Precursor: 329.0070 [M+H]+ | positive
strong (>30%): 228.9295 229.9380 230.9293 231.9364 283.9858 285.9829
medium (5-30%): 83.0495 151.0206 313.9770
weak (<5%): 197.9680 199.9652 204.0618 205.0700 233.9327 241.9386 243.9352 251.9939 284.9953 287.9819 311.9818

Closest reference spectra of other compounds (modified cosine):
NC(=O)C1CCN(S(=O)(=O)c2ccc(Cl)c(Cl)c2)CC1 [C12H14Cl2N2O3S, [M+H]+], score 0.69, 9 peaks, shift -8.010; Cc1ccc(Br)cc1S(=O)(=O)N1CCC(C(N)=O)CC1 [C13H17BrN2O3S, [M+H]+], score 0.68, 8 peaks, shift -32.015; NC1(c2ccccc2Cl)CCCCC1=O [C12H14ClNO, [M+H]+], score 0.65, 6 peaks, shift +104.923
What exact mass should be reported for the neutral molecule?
327.9993
Which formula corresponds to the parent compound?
C11H13BrN4OS
Note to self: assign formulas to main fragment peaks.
283.9858 C10H11BrN3S+, 241.9386 C7H5BrN3S+, 229.9380 C6H5BrN3S+, 83.0495 C5H7O+
Rings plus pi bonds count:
7
Resolved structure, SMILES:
CC(C)C(Sc1nc2cc(Br)cnc2[nH]1)C(N)=O
Instrument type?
Bruker timsTOF Pro 2
Which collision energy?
40 eV
CCS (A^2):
165.5
